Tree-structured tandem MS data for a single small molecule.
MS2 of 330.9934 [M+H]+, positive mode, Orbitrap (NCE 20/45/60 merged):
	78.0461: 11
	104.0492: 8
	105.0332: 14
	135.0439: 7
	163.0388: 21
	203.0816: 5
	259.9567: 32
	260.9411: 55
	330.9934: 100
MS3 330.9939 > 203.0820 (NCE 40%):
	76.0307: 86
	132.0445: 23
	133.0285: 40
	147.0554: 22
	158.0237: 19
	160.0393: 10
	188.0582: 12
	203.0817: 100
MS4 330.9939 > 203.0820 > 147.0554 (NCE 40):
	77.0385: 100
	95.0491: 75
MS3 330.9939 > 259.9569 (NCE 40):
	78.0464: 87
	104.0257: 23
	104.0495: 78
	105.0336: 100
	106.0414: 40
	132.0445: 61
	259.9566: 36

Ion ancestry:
C11H12IN2O2+ -(HI)-> C11H11N2O2+ -(C3H4O)-> C8H7N2O+
{"formula": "C11H11IN2O2", "smiles": "CCc1nnc(-c2ccc(OC)c(I)c2)o1"}
